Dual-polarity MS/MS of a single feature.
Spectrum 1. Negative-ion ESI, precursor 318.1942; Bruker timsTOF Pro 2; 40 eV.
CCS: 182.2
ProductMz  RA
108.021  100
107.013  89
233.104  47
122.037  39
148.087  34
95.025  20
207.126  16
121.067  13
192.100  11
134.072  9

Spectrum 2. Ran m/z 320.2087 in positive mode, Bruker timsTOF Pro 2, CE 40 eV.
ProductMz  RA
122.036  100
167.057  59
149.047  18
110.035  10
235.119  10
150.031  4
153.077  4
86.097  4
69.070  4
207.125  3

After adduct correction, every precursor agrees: 319.2015 from 318.1942 as [M-H]-; 319.2014 from 320.2087 as [M+H]+.
- Determine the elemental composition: C16H25N5O2
- What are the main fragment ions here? from the [M-H]- precursor, 233.104 C11H13N4O2-; 148.087 C8H10N3-; 122.037 C5H4N3O-; 108.021 C4H2N3O-; 95.025 C4H3N2O-
- Deduced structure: CN(C(=O)Nc1cnn(CC(=O)NC2CCCC2)c1)C1CCC1
